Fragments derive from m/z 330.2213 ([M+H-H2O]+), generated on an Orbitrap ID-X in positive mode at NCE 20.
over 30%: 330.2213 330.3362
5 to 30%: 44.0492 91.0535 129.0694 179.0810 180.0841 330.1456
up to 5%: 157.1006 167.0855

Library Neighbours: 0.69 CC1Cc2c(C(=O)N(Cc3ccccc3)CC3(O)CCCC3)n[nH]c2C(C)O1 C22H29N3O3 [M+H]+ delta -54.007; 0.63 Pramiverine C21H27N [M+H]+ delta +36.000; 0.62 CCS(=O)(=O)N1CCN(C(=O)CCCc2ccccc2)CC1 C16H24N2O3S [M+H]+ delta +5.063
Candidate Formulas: C16H30F5NO (-0.5 ppm), C24H29NO (-0.9 ppm), C17H26FN7 (+3.5 ppm), C21H30FNO2 (-4.2 ppm); 9 CHNOPSFCl formulas within 5 ppm
Formula: C24H29NO
Diagnostic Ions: 91.0535 = benzyl/tropylium
Groups: alcohol; tertiary amine; benzene ring; alkyne
Smiles: c1ccccc1CN(C)CC#CCC(O)(c1ccccc1)C1CCCC1
